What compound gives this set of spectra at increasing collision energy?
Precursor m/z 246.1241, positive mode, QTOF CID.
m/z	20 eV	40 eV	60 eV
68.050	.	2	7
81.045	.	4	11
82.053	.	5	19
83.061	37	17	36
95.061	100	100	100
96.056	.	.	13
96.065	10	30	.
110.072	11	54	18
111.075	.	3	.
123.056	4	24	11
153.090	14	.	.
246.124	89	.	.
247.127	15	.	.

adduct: [M+H]+
fragments: 123.056 C6H7N2O+; 110.072 C5H8N3+; 96.056 C4H6N3+; 95.061 C5H7N2+; 83.061 C4H7N2+; 82.053 C4H6N2+; 81.045 C4H5N2+
formula: C13H15N3O2
smiles: Cn1nccc1CNC(=O)COc1ccccc1
